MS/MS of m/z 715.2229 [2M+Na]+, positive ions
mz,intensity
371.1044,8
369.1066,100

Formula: C15H20F2N2O3S. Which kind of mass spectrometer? Bruker timsTOF Pro 2. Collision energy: 20 eV. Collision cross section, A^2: 241.4.
